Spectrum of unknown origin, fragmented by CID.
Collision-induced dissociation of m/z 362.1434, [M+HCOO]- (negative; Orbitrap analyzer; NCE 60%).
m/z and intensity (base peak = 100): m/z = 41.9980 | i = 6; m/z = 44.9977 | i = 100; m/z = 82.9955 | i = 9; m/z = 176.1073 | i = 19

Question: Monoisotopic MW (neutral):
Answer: 317.1449
Question: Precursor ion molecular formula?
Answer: C19H24NO4S-
Question: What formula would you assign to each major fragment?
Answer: 176.1073 C11H14NO-; 82.9955 C4H3S-; 41.9980 CNO-
Question: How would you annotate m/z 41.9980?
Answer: CNO-
Question: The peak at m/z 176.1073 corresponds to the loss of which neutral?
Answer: C8H10O3S
Question: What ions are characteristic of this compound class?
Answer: 41.9980 = cyanate
Question: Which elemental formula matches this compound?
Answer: C18H23NO2S
Question: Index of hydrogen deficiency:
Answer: 8
Question: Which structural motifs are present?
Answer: amide, alcohol, benzene ring, thiophene
Question: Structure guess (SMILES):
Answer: CC(C)(C)c1ccc(C(=O)NCCC(O)c2cccs2)cc1
